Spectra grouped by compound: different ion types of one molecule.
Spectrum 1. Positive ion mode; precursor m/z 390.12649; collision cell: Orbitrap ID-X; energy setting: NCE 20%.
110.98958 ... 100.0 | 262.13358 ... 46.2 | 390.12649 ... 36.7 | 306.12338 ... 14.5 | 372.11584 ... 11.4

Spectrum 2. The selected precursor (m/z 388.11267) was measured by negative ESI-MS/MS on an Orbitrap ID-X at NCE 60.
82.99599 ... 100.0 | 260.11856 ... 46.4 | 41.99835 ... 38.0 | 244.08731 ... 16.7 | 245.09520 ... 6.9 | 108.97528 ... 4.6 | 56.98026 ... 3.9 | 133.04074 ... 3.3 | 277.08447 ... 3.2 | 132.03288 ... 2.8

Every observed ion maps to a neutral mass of 389.1192 from 390.12649 as [M+H]+; 389.1199 from 388.11267 as [M-H]-.
Question: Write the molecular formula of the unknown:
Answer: C22H19N3O2S
Question: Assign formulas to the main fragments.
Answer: from the [M-H]- precursor, 260.11856 C17H14N3-; 244.08731 C16H10N3-; 108.97528 C5HOS-; 82.99599 C4H3S-; 41.99835 CNO-
Question: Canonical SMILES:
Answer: CC(C)c1ccc(NC(=O)c2cccs2)c(-c2nc3ccccc3[nH]c2=O)c1
